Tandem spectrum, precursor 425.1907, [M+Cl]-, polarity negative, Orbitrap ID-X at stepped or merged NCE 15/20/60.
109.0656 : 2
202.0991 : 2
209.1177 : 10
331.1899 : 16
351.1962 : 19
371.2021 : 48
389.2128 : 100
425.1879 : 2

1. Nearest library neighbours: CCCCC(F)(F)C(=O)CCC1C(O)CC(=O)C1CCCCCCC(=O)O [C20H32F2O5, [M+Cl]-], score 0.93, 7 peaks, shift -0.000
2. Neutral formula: C20H32F2O5
3. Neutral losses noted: ClH (hydrogen chloride) to 389.2128
4. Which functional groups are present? carboxylic acid; ketone; alcohol
5. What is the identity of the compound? Lubiprostone
6. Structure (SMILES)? CCCCC(F)(F)C1(O)CCC2C(CC(=O)C2CCCCCCC(=O)O)O1
